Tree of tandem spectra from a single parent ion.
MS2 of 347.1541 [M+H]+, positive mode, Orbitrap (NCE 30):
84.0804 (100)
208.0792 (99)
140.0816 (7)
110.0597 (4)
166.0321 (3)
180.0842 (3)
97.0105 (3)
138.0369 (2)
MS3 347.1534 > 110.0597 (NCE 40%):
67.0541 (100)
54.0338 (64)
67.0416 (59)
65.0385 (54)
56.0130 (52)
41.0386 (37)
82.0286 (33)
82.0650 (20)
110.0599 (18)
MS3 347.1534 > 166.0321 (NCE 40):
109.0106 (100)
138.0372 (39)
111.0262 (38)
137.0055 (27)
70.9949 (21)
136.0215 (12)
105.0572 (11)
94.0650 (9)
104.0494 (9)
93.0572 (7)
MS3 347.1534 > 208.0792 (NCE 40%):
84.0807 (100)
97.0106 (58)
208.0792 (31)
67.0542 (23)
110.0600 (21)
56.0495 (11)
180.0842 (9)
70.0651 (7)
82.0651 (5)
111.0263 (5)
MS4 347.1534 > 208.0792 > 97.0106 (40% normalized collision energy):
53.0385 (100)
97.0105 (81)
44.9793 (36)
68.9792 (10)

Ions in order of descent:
C17H23N4O2S+ -(C11H15N3OS)-> C6H8NO+
C17H23N4O2S+ -(C9H15N3O)-> C8H8NOS+
C17H23N4O2S+ -(C6H9N3O)-> C11H14NOS+ -(C6H9NO)-> C5H5S+
{"formula": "C17H22N4O2S", "smiles": "CN(C)c1nccnc1OC1CCCN(C(=O)Cc2cccs2)C1"}
